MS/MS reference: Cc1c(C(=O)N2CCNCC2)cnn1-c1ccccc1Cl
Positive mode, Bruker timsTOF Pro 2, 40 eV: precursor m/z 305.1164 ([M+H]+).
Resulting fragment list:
m/z	150.011	152.027	155.061	156.068	164.027	184.064	191.038	219.033
Height	6	6	4	5	4	6	4	100
ann	-	-	C10H7N2+	C10H8N2+	-	-	C10H8ClN2+	C11H8ClN2O+
CCS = 170.1
